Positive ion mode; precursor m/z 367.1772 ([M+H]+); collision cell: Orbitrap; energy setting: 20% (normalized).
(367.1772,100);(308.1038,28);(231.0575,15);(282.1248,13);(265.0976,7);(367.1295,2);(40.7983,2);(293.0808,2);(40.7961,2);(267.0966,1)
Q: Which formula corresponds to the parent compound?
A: C20H22N4O3
Q: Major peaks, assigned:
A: 308.1038 C17H14N3O3+, 282.1248 C16H16N3O2+, 265.0976 C16H13N2O2+
Q: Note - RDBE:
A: 12
Q: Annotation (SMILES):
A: CCCNC(=O)N1N=C(c2ccc(N)cc2)c2cc3c(cc2C1C)OCO3
